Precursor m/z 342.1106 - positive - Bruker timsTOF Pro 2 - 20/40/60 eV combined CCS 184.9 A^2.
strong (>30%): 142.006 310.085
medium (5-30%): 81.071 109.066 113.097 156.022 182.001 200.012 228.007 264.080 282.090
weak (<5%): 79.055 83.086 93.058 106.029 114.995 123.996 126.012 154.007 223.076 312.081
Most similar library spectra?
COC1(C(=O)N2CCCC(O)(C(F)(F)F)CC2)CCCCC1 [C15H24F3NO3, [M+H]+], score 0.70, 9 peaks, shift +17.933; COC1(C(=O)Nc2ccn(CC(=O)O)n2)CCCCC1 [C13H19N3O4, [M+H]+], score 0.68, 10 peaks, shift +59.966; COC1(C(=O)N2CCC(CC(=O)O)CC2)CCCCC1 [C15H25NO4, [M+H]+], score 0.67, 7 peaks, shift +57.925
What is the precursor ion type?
[M+H]+
Possible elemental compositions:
C16H20ClNO5 (+0.9 ppm), C12H21FNO7P (-1.9 ppm), C17H21ClFNOS (+4.9 ppm), C14H25ClFNOS2 (-5.0 ppm); 75 CHNOPSFCl formulas within 10 ppm
Elemental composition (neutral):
C16H20ClNO5
For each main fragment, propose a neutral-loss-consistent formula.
310.085 C15H17ClNO4+, 200.012 C8H7ClNO3+, 142.006 C6H5ClNO+
Canonical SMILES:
COC1(C(=O)Nc2ccc(OCC(=O)O)c(Cl)c2)CCCCC1
Known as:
2-[2-chloro-4-(1-methoxycyclohexaneamido)phenoxy]acetic acid
